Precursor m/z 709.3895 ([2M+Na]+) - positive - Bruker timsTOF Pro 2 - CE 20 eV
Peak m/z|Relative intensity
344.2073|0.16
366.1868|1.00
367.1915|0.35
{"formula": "C18H25N5O2"}
